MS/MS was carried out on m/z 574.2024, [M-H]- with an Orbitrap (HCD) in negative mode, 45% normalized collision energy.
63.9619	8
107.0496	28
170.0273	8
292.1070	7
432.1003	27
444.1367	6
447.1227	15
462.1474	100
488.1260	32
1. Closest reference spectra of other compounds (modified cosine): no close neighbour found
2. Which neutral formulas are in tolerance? C16H41Cl2FN9O4PS (-0.7 ppm), C19H36F2N7O7PS (-1.0 ppm), C31H33N3O6S (+1.2 ppm), C26H31ClF5N5O2 (+1.8 ppm), C18H38FNO18 (+4.1 ppm); 268 CHNOPSFCl formulas within 5 ppm
3. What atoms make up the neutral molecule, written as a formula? C31H33N3O6S
4. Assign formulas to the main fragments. 170.0273 C7H8NO2S-; 107.0496 C7H7O-; 63.9619 O2S-
5. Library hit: zafirlukast
6. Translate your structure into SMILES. COc1cc(C(=O)NS(=O)(=O)c2ccccc2C)ccc1Cc1cn(C)c2ccc(NC(=O)OC3CCCC3)cc12
